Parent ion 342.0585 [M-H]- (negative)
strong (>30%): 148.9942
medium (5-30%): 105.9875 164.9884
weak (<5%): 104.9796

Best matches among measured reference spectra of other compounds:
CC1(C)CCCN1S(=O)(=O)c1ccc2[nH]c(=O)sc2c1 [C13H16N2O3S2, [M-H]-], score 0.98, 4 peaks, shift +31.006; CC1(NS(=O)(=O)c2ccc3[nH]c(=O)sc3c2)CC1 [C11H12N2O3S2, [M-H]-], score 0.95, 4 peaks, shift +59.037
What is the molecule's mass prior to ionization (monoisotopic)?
343.0660
What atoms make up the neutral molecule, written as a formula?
C13H17N3O4S2
Suggested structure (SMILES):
O=c1[nH]c2ccc(S(=O)(=O)N3CCN(CCO)CC3)cc2s1
Instrument:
Bruker timsTOF Pro 2
Collision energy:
60 eV
Collision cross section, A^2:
189.1
